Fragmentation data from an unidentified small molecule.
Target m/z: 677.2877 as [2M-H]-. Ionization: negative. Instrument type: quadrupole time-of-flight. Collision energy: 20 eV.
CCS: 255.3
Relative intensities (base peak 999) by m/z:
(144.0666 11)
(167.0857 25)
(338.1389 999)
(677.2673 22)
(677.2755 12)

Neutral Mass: 339.1471
Precursor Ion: C40H41N2O8-
Fragments: 338.1389 C20H20NO4-
Formula: C20H21NO4
Rdbe: 11
Groups: carboxylic acid, amide, benzene ring, morpholine
Smiles: O=C(O)CC1CN(C(=O)C(c2ccccc2)c2ccccc2)CCO1
